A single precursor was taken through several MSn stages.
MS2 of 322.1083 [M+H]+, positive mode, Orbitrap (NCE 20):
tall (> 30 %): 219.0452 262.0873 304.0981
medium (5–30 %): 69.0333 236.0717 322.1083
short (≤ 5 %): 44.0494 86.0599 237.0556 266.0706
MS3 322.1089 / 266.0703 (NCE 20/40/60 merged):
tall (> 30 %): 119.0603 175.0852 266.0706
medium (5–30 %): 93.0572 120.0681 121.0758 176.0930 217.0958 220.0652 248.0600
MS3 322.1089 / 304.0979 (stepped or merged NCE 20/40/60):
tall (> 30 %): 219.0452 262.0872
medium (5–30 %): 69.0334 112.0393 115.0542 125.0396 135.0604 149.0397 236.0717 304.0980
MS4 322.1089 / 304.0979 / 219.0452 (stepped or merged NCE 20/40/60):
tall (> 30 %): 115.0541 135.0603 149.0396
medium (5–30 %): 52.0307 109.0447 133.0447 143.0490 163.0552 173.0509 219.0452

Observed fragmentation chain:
C16H17FNO5+, minus H2O gives C16H15FNO4+, minus C4H7NO gives C12H8FO3+
- Formula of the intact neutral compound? C16H16FNO5
- Structural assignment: CC(CC(=O)O)NC(=O)c1ccc(COc2ccc(F)cc2)o1
- Name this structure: 3-({5-[(4-fluorophenoxy)methyl]furan-2-yl}formamido)butanoic acid
